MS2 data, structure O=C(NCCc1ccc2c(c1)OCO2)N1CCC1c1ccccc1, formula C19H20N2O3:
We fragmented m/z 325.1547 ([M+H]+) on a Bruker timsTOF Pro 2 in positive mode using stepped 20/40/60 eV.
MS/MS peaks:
**s, above 30% of base peak** 91.0545; 119.0495; 149.0602; 221.0925
**m, 5-30%** 178.0863; 192.0658; 325.1548
**w, below 5%** 65.0388; 106.0649; 117.0702; 134.0599; 160.0757; 164.0708; 166.0858; 174.0552
